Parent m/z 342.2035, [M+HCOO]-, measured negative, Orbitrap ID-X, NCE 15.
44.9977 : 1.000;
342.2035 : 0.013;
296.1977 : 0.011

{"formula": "C15H27N3O3", "rdbe": "4", "groups": "amide; lactam; tertiary amine; morpholine", "smiles": "CN1CCC(C(=O)NCCN2CCOCC2(C)C)CC1=O", "name": "N-[2-(3,3-dimethylmorpholin-4-yl)ethyl]-1-methyl-2-oxopiperidine-4-carboxamide"}
